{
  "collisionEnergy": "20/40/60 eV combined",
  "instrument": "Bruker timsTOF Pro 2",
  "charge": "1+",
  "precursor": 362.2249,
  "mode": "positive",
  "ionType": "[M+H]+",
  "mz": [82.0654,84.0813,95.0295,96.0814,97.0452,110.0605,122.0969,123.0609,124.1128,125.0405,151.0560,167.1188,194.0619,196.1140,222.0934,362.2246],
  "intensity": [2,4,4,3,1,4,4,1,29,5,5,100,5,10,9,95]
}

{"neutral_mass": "361.2166", "precursor_ion": "C20H29FN3O2+", "fragments": "222.0934 C12H13FNO2+, 196.1140 C11H15FNO+, 194.0619 C10H9FNO2+, 151.0560 C9H8FO+, 125.0405 C7H6FO+, 124.1128 C8H14N+, 122.0969 C8H12N+, 95.0295 C6H4F+", "formula": "C20H28FN3O2", "groups": "tertiary amine; urea; benzene ring; piperidine; aryl fluoride", "smiles": "O=C(NC1CCN(C2CC2)CC1)N1CCC(Oc2ccc(F)cc2)CC1"}
